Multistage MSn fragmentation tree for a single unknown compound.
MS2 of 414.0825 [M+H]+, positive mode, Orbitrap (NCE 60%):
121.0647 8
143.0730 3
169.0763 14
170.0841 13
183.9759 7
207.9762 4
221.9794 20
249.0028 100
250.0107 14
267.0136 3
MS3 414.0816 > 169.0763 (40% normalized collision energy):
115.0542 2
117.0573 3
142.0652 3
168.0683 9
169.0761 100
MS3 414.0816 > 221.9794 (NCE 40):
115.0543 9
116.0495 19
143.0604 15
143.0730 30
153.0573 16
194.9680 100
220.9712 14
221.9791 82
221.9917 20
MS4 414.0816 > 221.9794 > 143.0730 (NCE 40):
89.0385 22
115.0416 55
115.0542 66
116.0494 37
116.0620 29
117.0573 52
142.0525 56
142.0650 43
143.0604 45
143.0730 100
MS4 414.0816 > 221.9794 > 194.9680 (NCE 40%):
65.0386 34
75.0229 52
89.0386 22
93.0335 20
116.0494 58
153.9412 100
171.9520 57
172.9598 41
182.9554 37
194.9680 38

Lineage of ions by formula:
C20H21BrN3O2+ -(C9H12BrNO2)-> C11H9N2+
C20H21BrN3O2+ -(C11H14NO2)-> C9H7BrN2+ -(CHN)-> C8H6BrN+
FORMULA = C20H20BrN3O2
SMILES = O=C(NCCc1ccc(O)cc1)C1CCC2=Nc3ccc(Br)cc3CN21
NAME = (Rac)-NMDAR antagonist 1
